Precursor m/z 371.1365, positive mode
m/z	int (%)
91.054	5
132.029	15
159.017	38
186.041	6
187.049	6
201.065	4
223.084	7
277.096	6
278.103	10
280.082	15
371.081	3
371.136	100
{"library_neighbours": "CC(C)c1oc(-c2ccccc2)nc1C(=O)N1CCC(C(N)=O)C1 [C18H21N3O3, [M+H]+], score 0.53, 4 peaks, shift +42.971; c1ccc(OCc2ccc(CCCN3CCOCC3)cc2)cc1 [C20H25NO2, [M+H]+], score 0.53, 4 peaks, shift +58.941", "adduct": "[M+Na]+", "formula": "C21H20N2O3", "smiles": "CC(Oc1ccccc1)C(=O)Nc1ncccc1OCc1ccccc1", "instrument": "Orbitrap ID-X", "collision_energy": "NCE 20/30/60 merged"}
